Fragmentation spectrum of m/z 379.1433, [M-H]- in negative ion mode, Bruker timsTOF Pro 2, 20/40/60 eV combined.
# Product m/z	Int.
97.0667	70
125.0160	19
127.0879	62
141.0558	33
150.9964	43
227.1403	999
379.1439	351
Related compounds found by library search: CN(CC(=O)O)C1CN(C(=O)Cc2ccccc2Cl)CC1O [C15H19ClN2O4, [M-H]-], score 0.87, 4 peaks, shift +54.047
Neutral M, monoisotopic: 380.1503
Which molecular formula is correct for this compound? C19H25ClN2O4
Can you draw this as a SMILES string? CC(C)(CC(=O)O)CC(=O)N1CCN(C(=O)Cc2ccccc2Cl)CC1
